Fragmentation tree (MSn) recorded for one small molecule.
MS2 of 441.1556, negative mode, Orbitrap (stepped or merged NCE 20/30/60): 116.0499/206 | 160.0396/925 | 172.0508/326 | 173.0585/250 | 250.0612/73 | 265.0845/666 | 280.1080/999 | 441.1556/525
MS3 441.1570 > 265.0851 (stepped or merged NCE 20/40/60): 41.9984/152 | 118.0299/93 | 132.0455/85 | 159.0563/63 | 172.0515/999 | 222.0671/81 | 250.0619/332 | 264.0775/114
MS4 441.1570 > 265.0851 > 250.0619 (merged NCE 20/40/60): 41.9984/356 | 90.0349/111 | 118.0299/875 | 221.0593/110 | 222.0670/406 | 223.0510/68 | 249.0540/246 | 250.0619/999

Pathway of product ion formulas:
C25H21N4O4- -(C10H10NO2)-> C15H11N3O2- -(CH3)-> C14H8N3O2-
{"adduct": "[M-H]-", "formula": "C25H22N4O4", "smiles": "c1cc(-n2c(C)nc3ccc(NC(=O)CNC(=O)c4ccccc4)cc3c2=O)ccc1OC"}
